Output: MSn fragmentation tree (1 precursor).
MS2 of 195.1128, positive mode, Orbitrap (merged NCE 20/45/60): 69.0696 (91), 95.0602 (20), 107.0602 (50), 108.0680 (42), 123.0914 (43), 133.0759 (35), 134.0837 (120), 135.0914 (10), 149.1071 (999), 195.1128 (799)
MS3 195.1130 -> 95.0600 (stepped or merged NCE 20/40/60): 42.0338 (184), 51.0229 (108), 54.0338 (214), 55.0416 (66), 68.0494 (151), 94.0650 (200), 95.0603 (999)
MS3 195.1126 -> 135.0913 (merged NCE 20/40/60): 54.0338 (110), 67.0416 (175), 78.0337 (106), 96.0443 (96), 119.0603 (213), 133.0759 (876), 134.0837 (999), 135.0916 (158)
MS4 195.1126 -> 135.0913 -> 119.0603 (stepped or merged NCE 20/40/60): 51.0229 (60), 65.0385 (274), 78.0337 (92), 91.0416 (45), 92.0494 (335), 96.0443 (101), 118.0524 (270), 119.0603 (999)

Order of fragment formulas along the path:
C10H15N2O2+ -(C5H8O2)-> C5H7N2+
C10H15N2O2+ -(C2H4O2)-> C8H11N2+ -(CH4)-> C7H7N2+
ADDUCT	[M+H]+
FORMULA	C10H14N2O2
SMILES	c1(CC(=O)O)cnc2n1CCCC2C
